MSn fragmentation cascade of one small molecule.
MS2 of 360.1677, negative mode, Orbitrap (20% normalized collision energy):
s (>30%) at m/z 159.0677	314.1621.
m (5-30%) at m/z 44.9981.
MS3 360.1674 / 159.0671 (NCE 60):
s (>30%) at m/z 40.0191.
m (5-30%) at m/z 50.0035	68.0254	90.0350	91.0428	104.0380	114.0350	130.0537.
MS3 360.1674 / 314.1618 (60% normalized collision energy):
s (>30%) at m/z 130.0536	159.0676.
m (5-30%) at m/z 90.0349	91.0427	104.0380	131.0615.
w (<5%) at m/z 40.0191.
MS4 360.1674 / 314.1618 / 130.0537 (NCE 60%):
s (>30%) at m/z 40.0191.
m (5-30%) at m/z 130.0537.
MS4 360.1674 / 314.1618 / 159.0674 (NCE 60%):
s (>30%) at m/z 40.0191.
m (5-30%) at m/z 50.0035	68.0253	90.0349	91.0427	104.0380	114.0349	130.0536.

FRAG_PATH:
C17H22N5O4-, minus C9H15NO4 gives C8H7N4-
C17H22N5O4-, minus CH2O2 gives C16H20N5O2-, minus C8H14N3O2 gives C8H6N2-
C17H22N5O4-, minus CH2O2 gives C16H20N5O2-, minus C8H13NO2 gives C8H7N4-
Adduct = [M+HCOO]-
Formula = C16H21N5O2
Smiles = COCCC1(CNC(=O)Nc2cccc(-n3ccnn3)c2)CC1
